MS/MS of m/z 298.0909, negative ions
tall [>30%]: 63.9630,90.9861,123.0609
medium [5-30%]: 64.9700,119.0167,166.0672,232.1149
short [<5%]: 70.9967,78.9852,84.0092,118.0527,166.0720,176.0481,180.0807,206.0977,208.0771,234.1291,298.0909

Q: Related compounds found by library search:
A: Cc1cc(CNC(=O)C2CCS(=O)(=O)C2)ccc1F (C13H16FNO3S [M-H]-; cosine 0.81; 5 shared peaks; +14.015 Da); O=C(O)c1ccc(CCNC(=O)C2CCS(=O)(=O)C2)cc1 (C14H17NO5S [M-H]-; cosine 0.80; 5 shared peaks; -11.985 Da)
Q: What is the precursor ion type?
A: [M-H]-
Q: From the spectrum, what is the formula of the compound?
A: C14H18FNO3S
Q: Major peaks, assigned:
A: 232.1149 C14H15FNO-, 166.0672 C9H9FNO-, 123.0609 C8H8F-, 119.0167 C4H7O2S-, 90.9861 C2H3O2S-, 63.9630 O2S-
Q: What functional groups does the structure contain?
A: amide; sulfone; benzene ring; aryl fluoride
Q: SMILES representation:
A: Cc1cc(F)cc(C)c1C(=O)NCC1CCCS1(=O)=O
Q: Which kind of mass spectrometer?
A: Bruker timsTOF Pro 2
Q: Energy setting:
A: 40 eV
Q: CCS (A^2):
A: 166.7
